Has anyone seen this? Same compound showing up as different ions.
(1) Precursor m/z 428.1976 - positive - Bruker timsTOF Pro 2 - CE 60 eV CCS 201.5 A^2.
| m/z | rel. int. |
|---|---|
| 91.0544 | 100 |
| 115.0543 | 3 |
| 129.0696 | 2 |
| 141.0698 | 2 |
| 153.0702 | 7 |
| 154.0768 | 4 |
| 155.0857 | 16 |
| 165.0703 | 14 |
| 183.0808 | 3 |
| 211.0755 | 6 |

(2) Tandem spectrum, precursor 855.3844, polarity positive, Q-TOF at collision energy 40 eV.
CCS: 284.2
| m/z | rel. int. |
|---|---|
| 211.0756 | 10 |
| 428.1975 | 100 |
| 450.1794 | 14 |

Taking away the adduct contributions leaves 427.1903 from 428.1976 as [M+H]+; 427.1886 from 855.3844 as [2M+H]+.
{"formula": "C26H25N3O3", "fragments": "from the [M+H]+ precursor, 211.0755 C14H11O2+, 165.0703 C13H9+, 155.0857 C12H11+, 153.0702 C12H9+, 91.0544 C7H7+", "smiles": "O=C(c1cccc(OCc2ccccc2)c1)N1CCC(n2c(=O)[nH]c3ccccc32)CC1"}
